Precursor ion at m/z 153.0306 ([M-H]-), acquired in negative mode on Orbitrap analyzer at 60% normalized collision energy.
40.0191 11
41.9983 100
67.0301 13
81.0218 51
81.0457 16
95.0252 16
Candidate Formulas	C6H6N2O3 (+0.2 ppm), C4H8F2N2S (+1.6 ppm)
Formula	C6H6N2O3
Precursor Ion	C6H5N2O3-
Groups	carboxylic acid; pyrimidine
Smiles	O=C(O)Cn1cnccc1=O
